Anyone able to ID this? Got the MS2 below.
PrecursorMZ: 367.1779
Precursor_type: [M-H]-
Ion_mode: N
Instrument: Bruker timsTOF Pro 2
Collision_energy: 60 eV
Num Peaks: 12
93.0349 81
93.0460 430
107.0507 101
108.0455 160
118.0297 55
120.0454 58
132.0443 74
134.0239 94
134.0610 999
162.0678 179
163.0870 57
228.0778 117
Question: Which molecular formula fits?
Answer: C20H24N4O3
Question: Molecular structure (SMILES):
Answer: CC(C)C(=O)Nc1cc(C(=O)N2CCN(c3cccc(O)c3)CC2)ccn1
